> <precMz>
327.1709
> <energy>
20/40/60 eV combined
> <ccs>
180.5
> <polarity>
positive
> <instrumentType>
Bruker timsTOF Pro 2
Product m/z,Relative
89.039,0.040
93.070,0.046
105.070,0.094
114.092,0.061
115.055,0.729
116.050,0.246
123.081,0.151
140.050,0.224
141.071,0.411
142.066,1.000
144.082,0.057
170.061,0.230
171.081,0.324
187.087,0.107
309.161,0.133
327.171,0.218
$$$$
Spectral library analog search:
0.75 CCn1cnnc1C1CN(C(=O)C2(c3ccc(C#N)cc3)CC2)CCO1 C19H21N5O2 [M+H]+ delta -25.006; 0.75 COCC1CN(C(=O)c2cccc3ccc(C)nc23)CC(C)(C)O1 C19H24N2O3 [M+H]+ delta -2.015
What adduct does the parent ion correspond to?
[M+H]+
Which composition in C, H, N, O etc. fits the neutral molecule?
C19H22N2O3
Functional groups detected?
amide, alcohol, nitrile, benzene ring
Output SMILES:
N#Cc1cccc(C2(C(=O)NC3CC(O)C34CCOCC4)CC2)c1
